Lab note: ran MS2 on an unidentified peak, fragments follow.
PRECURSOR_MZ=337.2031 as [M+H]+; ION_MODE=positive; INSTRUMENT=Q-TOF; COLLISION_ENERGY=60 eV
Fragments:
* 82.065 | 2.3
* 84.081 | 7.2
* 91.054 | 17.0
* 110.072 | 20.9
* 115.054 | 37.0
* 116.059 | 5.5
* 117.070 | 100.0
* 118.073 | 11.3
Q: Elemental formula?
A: C20H24N4O
Q: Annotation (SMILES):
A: Cc1ccc(NC2CCN(C(=O)C3CCc4ccccc43)CC2)nn1
